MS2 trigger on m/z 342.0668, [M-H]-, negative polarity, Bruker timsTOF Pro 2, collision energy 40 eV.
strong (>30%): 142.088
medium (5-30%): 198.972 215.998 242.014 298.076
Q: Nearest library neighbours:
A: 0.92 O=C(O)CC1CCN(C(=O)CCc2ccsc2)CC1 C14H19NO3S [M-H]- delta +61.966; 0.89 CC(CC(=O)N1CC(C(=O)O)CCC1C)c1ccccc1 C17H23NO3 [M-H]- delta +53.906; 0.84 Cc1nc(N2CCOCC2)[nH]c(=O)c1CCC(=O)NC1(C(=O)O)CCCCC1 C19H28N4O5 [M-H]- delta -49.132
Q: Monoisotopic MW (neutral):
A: 343.0742
Q: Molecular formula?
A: C16H19Cl2NO3
Q: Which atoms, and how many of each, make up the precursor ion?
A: C16H18Cl2NO3-
Q: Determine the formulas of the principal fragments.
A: 298.076 C15H18Cl2NO-; 242.014 C11H10Cl2NO-; 215.998 C9H8Cl2NO-; 198.972 C9H5Cl2O-; 142.088 C7H12NO2-
Q: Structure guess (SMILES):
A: CC1CCC(C(=O)O)CN1C(=O)CCc1ccc(Cl)c(Cl)c1
